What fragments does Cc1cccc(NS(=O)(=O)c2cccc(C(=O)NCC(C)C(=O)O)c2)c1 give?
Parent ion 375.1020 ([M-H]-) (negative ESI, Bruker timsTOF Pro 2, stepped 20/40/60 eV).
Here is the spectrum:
- >30%: 289.0664 [C14H13N2O3S-]; 375.1022 [C18H19N2O5S-]
- 5-30%: 106.0664 [C7H8N-]; 182.0977; 205.0745 [C11H11NO3-]; 246.0602 [C13H12NO2S-]
- <5%: 105.0584 [C7H7N-]; 119.0379 [C7H5NO-]; 225.1042
Collision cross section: 180.5
